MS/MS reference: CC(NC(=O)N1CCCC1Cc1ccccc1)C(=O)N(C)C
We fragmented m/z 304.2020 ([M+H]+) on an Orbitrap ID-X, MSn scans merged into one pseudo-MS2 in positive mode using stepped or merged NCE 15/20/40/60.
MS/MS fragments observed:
[65.0385, 3]  [70.0651, 12]  [91.0542, 37]  [115.0543, 4]  [117.0699, 11]  [142.0652, 5]  [143.0856, 3]  [145.1013, 2]  [160.1122, 2]  [167.0730, 3]  [170.0965, 29]  [188.1071, 100]  [231.1495, 29]  [259.1444, 58]
